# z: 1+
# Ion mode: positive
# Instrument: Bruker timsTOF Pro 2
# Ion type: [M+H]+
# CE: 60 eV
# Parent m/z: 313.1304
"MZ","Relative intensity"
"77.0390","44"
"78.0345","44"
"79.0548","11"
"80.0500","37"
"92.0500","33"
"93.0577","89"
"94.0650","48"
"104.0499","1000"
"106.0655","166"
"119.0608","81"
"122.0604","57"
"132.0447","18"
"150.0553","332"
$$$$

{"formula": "C16H16N4O3", "groups": "carboxylic acid, amide, pyridine, pyrimidine", "smiles": "O=C(NC(Cc1ccncc1)C(=O)O)c1ccnc(C2CC2)n1"}
